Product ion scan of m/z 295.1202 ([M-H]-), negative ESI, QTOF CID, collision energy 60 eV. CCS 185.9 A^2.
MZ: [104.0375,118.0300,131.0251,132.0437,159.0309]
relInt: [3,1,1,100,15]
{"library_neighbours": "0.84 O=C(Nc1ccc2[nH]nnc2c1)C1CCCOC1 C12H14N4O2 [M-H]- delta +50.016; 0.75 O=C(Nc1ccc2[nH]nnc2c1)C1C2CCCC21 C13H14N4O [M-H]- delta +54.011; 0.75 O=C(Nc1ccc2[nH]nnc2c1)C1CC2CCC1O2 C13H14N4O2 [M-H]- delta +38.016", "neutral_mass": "296.1273", "candidate_formulas": "C16H16N4O2 (+0.5 ppm), C8H17F5N4O2 (+1.0 ppm), C12H21FO7 (+1.2 ppm), C16H21FO2S (+9.6 ppm); 30 CHNOPSFCl formulas within 10 ppm", "formula": "C16H16N4O2", "fragments": "159.0309 C7H3N4O-; 132.0437 C8H6NO-", "smiles": "O(CC)C(C(=O)Nc1ccc2[nH]nnc2c1)c1ccccc1"}
